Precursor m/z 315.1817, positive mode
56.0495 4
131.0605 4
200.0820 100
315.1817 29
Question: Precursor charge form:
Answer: [M+H]+
Question: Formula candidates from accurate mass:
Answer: C9H24ClFN8O (-0.4 ppm), C17H22N4O2 (+0.5 ppm), C9H26N6O4S (+2.5 ppm); 15 CHNOPSFCl formulas within 5 ppm
Question: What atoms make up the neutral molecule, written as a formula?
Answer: C17H22N4O2
Question: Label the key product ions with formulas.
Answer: 200.0820 C11H10N3O+, 131.0605 C8H7N2+, 56.0495 C3H6N+
Question: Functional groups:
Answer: alcohol; urea; benzene ring; piperidine; imidazole
Question: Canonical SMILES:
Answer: Cn1ccnc1-c1cccc(NC(=O)N2CCCC(CO)C2)c1
Question: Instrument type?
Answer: Orbitrap ID-X
Question: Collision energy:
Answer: NCE 20/30/60 merged
